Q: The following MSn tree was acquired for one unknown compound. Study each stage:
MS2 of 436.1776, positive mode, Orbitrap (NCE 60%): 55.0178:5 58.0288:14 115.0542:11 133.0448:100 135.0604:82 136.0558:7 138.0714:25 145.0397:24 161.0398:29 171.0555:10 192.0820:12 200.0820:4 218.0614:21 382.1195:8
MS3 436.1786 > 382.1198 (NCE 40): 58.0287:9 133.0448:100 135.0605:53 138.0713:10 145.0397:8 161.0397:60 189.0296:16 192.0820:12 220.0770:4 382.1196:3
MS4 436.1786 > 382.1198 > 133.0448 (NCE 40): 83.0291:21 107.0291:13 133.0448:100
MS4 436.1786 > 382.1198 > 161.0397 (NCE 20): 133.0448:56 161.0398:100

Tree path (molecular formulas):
C23H23FN5O3+ -(FH7N2)-> C23H16N3O3+
Which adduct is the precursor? [M+NH4]+. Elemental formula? C23H19FN4O3. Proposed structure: N1(C)C(=O)CC(c2nc(-c3cccc(C(=O)NCC#C)c3)no2)C1c1ccc(F)cc1.
